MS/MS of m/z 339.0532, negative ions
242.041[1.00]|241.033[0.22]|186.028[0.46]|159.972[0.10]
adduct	[M-H]-
formula	C14H11F3N4OS
fragments	186.028 C7H3F3N3-
smiles	c1cn2c(CNC(=O)Cc3ccsc3)nnc2cc1C(F)(F)F
instrument	Orbitrap ID-X
collision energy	NCE 30%
